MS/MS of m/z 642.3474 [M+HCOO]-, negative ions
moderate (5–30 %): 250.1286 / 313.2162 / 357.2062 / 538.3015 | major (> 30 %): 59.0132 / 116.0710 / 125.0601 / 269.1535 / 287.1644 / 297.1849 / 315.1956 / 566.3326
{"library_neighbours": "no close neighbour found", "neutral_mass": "597.3513", "formula": "C31H51NO10", "diagnostic_ions": "59.0132 = acetate or sugar cross-ring ion", "name": "Mycaminosyltylonolide", "smiles": "CCC1OC(=O)CC(O)C(C)C(OC2OC(C)C(O)C(N(C)C)C2O)C(CC=O)CC(C)C(=O)C=CC(C)=CC1CO", "instrument": "Orbitrap ID-X", "collision_energy": "NCE 20"}
